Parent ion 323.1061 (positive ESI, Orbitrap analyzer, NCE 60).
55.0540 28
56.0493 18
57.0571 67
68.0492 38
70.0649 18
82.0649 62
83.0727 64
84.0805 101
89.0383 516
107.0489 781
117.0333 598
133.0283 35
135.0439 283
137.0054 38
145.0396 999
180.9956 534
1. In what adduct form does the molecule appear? [M+H]+
2. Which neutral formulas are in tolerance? C15H18N2O4S (+0.3 ppm), C13H12F2N6O2 (-0.5 ppm), C10H16ClF5N4 (+1.4 ppm); 38 CHNOPSFCl formulas within 5 ppm
3. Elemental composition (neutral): C15H18N2O4S
4. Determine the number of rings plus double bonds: 8
5. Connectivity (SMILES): c12occc1cccc2S(=O)(=O)N1CCCC(C(=O)NC)C1
